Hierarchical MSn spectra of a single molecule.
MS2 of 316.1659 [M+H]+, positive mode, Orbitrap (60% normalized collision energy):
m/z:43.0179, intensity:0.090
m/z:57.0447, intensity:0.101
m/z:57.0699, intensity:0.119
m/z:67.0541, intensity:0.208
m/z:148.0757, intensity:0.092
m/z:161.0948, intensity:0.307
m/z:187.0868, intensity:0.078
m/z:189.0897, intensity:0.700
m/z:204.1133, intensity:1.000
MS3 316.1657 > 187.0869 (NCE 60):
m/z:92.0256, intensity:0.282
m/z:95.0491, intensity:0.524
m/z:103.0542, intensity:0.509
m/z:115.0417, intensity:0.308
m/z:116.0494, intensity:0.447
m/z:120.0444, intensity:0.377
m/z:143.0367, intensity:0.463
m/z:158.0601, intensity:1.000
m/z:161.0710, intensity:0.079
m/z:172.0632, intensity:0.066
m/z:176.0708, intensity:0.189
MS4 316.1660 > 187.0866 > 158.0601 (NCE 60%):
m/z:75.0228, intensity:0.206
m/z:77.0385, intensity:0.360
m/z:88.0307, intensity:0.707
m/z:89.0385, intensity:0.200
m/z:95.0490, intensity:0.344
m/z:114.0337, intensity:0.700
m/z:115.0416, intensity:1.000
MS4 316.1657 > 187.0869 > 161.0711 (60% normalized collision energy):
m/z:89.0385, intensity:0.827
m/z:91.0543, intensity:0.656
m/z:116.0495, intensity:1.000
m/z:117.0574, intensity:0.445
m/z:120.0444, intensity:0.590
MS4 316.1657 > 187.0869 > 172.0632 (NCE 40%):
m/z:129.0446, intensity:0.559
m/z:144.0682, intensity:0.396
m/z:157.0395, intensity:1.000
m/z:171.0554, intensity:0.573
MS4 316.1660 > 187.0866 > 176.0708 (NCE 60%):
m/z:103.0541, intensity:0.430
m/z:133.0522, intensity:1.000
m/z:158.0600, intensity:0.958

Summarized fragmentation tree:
C17H22N3O3+ -(C6H11NO2)-> C11H11N2O+ -(CH3N)-> C10H8NO+
C17H22N3O3+ -(C6H11NO2)-> C11H11N2O+ -(C2H2)-> C9H9N2O+
C17H22N3O3+ -(C6H11NO2)-> C11H11N2O+ -(CH3)-> C10H8N2O+
Question: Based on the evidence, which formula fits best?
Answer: C17H21N3O3
Question: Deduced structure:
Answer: COc1cccc(-c2cc(NC(=O)C3CCOCC3)n(C)n2)c1
